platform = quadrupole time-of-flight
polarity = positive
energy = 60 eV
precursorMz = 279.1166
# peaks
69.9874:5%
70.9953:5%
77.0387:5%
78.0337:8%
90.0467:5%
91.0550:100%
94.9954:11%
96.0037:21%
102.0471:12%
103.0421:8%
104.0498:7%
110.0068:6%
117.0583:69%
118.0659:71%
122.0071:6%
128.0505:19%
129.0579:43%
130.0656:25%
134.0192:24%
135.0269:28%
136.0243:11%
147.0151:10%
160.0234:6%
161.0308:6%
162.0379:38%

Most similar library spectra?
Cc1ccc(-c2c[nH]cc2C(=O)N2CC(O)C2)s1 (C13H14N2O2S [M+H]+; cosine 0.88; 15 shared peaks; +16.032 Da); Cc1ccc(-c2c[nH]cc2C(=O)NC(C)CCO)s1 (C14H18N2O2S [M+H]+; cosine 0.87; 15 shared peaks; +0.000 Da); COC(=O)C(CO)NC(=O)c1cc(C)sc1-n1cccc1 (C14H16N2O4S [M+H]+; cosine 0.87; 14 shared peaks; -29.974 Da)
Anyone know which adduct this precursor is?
[M+H]+
Write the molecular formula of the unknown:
C14H18N2O2S
Annotated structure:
Cc1cc(C(=O)NC(C)CCO)c(-n2cccc2)s1
